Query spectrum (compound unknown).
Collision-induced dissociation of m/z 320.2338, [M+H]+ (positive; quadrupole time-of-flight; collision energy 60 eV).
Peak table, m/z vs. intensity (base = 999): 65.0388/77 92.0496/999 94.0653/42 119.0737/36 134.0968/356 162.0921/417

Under [M+H]+, neutral M equals 320.2338 - 1.0073 = 319.2265 Da.
Searched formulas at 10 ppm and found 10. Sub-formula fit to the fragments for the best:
C18H29N3O2 +1.7 ppm, 100%
C13H30ClN7 +4.4 ppm, 22%
C11H26FN9O +6.5 ppm, 8%
C13H27F2N7 -9.6 ppm, 30%
Note: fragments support C18H29N3O2 best. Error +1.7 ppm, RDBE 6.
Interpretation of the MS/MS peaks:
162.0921 C10H12NO+, loss of C8H18N2O
134.0968 C9H12N+, loss of C9H18N2O2
119.0737 C8H9N+, loss of C10H21N2O2
94.0653 C6H8N+, loss of C12H22N2O2
92.0496 C6H6N+, loss of C12H24N2O2
65.0388 C5H5+, loss of C13H25N3O2
Record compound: N-[3-(4-hydroxypiperidin-1-yl)propyl]-3-[(propan-2-yl)amino]benzamide [C18H29N3O2] CC(C)Nc1cccc(C(=O)NCCCN2CCC(O)CC2)c1
